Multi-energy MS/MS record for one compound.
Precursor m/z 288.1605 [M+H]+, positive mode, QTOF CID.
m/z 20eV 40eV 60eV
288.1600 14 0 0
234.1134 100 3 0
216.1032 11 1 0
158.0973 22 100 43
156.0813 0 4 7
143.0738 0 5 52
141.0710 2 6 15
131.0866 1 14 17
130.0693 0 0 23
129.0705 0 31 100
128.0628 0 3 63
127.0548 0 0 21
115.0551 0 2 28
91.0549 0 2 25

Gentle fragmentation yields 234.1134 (C13H16NO3+) as the main ion, while stronger fragmentation makes 129.0705 (C10H9+) the main ion.
Assign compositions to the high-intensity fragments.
234.1134 C13H16NO3+, 216.1032 C13H14NO2+, 158.0973 C11H12N+, 143.0738 C10H9N+, 141.0710 C11H9+, 131.0866 C10H11+, 129.0705 C10H9+, 128.0628 C10H8+
State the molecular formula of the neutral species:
C17H21NO3
Proposed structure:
O=C(COCC1CC1)N1CCC2(C1)OCc1ccccc12
